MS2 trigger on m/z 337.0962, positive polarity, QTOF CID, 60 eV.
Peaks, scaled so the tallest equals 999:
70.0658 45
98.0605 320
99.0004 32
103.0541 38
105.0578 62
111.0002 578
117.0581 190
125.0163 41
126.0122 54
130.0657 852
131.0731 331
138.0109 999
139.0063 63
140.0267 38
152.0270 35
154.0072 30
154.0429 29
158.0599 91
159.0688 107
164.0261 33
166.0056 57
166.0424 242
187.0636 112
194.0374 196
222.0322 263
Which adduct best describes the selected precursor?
[M+H]+
Suggest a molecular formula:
C16H17ClN2O4
Inferred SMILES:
c1(N2CCC(C(=O)N3CCC(C(=O)O)C3)C2=O)ccc(Cl)cc1
Identify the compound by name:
1-[1-(4-chlorophenyl)-2-oxopyrrolidine-3-carbonyl]pyrrolidine-3-carboxylic acid
